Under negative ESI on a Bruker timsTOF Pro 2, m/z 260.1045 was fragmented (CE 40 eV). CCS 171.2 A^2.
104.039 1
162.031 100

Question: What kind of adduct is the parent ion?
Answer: [M-H]-
Question: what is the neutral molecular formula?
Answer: C13H15N3O3
Question: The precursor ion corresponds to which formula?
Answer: C13H14N3O3-
Question: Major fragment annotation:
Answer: 162.031 C7H4N3O2-
Question: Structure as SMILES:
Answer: COCC(C)=CCn1c(-c2ccncc2)noc1=O
